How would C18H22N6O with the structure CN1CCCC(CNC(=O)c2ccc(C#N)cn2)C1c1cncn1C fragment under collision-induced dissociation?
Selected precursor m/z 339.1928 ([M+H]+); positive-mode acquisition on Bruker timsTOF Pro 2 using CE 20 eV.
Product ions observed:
strong (>30%): 110.097 308.151 339.193
medium (5-30%): 83.061 192.150 257.140
weak (<5%): 95.061 161.108
CCS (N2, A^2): 187.7
